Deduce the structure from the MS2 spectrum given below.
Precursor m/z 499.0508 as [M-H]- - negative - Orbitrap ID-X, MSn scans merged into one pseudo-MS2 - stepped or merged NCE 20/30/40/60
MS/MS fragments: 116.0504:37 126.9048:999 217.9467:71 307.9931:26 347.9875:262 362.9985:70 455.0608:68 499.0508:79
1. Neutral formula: C23H21IN2O3
2. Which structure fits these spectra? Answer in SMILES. O=C(O)c1cc(I)ccc1NC(=O)C(Cc1ccccc1)NCc1ccccc1
